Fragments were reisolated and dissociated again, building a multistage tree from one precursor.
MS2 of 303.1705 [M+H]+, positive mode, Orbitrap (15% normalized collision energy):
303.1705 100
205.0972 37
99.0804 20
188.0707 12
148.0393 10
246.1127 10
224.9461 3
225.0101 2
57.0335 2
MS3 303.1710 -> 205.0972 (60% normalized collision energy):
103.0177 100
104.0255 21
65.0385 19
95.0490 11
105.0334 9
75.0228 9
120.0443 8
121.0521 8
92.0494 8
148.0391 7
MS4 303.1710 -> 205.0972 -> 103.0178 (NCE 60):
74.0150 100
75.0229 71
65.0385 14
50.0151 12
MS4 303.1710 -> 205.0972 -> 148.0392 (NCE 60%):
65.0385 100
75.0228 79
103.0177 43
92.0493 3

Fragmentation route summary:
C17H23N2O3+ -(C6H10O)-> C11H13N2O2+ -(C4H10N2O)-> C7H3O+
C17H23N2O3+ -(C6H10O)-> C11H13N2O2+ -(C3H7N)-> C8H6NO2+
Formula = C17H22N2O3
Name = N1-cyclopropyl-N4-(3-methyloxan-3-yl)benzene-1,4-dicarboxamide
Smiles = CC1(NC(=O)c2ccc(C(=O)NC3CC3)cc2)CCCOC1
